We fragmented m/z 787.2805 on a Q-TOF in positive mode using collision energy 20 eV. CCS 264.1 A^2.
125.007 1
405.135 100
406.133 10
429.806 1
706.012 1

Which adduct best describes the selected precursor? [2M+Na]+
Neutral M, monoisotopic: 382.1441
What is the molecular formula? C20H19FN4O3
Which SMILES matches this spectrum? Fc1ccccc1-n1cc(C2OCCC2C(=O)NCc2ccnc(O)c2)cn1
